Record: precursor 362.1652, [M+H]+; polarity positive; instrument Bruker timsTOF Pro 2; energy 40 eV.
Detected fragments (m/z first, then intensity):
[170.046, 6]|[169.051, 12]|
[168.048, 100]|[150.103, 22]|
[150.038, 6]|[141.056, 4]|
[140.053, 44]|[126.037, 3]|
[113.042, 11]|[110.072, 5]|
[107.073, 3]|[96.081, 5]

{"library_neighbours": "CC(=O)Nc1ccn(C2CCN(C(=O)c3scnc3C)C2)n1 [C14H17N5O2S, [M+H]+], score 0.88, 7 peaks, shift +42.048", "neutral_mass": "361.1572", "formula": "C17H23N5O2S", "fragments": "168.048 C8H10NOS+; 150.103 C8H12N3+; 150.038 C8H8NS+; 140.053 C7H10NS+; 110.072 C5H8N3+", "groups": "amide; lactam; pyrazole; thiazole", "smiles": "Cn1ccc(N2CCCC(NC(=O)c3scnc3C(C)(C)C)C2=O)n1", "name": "4-tert-butyl-N-[1-(1-methyl-1H-pyrazol-3-yl)-2-oxopiperidin-3-yl]-1,3-thiazole-5-carboxamide"}
